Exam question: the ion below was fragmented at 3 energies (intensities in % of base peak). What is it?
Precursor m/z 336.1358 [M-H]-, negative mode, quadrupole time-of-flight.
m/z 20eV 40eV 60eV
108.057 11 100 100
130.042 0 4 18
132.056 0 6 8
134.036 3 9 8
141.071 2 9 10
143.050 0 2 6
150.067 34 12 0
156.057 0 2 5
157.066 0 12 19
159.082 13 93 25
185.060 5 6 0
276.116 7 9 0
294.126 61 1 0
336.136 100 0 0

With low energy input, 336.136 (C19H18N3O3-) is the prominent product ion; with high energy input, 108.057 (C5H6N3-) is.
FRAGMENTS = 294.126 C17H16N3O2-, 159.082 C11H11O-, 157.066 C11H9O-, 150.067 C7H8N3O-, 141.071 C11H9-, 130.042 C7H4N3-, 108.057 C5H6N3-
FORMULA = C19H19N3O3
NAME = (3'R,4S)-N-(3-acetamidopyridin-2-yl)-2,3-dihydrospiro[1-benzopyran-4,1'-cyclopropane]-3'-carboxamide
SMILES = CC(=O)Nc1cccnc1NC(=O)C1CC12CCOc1ccccc12
